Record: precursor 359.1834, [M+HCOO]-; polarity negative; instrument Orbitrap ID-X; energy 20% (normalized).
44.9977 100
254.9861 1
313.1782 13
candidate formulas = C16H30N2S2 (+0.5 ppm), C16H22N6O (-1.0 ppm), C18H25F3O (-1.8 ppm), C21H24F2 (+1.9 ppm), C13H23FN6O2 (-4.6 ppm); 10 CHNOPSFCl formulas within 5 ppm
formula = C16H22N6O
fragments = 313.1782 C16H21N6O-
smiles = O=C(C1CCc2cn[nH]c2C1)N1CCCC(Cn2ccnn2)C1
